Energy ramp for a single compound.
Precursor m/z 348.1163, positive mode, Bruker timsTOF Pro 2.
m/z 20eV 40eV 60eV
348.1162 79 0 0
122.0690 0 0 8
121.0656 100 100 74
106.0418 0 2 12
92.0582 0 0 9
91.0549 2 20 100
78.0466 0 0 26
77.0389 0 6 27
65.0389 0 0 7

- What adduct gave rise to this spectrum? [M+H]+
- Fragment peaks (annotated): 77.0389 C6H5+
- Formula: C17H15F2N3O3
- Propose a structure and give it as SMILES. COc1cccc(CNc2nnc(-c3cccc(OC(F)F)c3)o2)c1
- Give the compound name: 5-[3-(difluoromethoxy)phenyl]-N-[(3-methoxyphenyl)methyl]-1,3,4-oxadiazol-2-amine
